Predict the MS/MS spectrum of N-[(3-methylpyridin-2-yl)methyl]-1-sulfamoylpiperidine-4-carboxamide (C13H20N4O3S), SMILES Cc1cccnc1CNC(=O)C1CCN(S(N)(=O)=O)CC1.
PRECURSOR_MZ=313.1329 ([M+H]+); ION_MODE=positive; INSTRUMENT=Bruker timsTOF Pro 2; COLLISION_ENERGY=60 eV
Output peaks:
<peaks>
m/z 106.065 intensiteit 1000 C7H8N+
m/z 84.081 intensiteit 323 C5H10N+
m/z 79.055 intensiteit 191 C6H7+
m/z 77.039 intensiteit 184 C6H5+
m/z 82.066 intensiteit 92 C5H8N+
m/z 123.092 intensiteit 81 C7H11N2+
m/z 78.034 intensiteit 38 C5H4N+
m/z 80.050 intensiteit 26 C5H6N+
m/z 112.076 intensiteit 26 C6H10NO+
m/z 94.066 intensiteit 26 C6H8N+
m/z 109.007 intensiteit 21
</peaks>
CCS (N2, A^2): 163.2
